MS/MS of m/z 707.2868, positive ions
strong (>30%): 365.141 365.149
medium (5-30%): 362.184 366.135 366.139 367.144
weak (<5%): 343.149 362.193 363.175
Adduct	[2M+Na]+
Formula	C18H19FN4O2
Instrument	Bruker timsTOF Pro 2
Collision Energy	20 eV
Ccs	247.6
